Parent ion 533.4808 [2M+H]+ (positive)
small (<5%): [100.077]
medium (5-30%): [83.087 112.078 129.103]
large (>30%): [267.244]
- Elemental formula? C16H30N2O
- Peak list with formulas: 267.244 C16H31N2O+; 129.103 C6H13N2O+; 112.078 C6H10NO+; 83.087 C6H11+
- What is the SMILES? CC1(C)CC(NCCC2CCC(=O)N2)CC(C)(C)C1
- MS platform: Bruker timsTOF Pro 2
- Collision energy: stepped 20/40/60 eV
- CCS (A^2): 237.1
